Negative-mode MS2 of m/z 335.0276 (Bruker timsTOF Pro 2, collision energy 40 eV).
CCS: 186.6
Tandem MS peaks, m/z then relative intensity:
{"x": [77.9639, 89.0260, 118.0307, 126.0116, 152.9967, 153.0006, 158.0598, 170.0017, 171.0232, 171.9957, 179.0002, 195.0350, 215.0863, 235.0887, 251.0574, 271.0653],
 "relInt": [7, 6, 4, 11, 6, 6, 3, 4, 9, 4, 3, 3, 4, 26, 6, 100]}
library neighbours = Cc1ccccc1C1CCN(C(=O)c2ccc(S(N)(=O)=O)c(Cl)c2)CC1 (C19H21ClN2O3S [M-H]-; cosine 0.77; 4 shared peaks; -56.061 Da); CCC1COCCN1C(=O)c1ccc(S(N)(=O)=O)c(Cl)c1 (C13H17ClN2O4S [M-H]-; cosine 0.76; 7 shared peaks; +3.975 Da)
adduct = [M-H]-
neutral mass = 336.0347
formula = C12H14ClFN2O4S
smiles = NS(=O)(=O)c1ccc(C(=O)N2CCOC(CF)C2)cc1Cl
name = 2-chloro-4-[2-(fluoromethyl)morpholine-4-carbonyl]benzene-1-sulfonamide
